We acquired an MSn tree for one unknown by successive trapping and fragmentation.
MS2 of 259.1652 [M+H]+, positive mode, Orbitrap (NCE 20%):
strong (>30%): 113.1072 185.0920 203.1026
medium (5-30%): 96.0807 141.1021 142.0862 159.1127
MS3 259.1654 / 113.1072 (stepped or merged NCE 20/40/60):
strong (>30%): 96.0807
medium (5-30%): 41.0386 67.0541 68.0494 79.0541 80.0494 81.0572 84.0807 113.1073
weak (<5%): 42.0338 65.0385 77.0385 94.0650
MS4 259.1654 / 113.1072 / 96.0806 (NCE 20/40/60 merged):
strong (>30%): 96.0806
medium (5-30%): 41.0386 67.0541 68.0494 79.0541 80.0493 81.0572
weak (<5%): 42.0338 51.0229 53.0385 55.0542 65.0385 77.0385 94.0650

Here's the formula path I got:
C12H23N2O4+, minus C6H10O4 gives C6H13N2+, minus H3N gives C6H10N+
Q: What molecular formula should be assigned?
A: C12H22N2O4
Q: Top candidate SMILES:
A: CC(C)(C)OC(=O)N1CCC(C(N)C(=O)O)CC1
